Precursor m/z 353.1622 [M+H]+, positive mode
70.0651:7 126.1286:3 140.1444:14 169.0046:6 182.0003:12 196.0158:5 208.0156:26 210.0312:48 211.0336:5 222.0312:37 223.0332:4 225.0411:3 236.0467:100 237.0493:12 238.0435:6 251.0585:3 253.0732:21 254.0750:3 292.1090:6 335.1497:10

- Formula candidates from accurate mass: C8H23ClF2N8O3 (-0.1 ppm), C14H23F3N4OS (+1.3 ppm), C12H25F4N2O3P (+2.9 ppm), C18H28Cl2F2 (+3.7 ppm), C14H29ClN4S2 (+7.7 ppm); 54 CHNOPSFCl formulas within 10 ppm
- Which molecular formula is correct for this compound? C14H23F3N4OS
- What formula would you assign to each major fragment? 253.0732 C8H12F3N4S+; 236.0467 C8H9F3N3S+; 222.0312 C7H7F3N3S+; 210.0312 C6H7F3N3S+; 208.0156 C6H5F3N3S+
- Annotation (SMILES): CCC(O)(CC)CN1CCCN(c2nnc(C(F)(F)F)s2)CC1
- Instrument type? Bruker timsTOF Pro 2
- Collision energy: 40 eV
- Collision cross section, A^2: 172.7
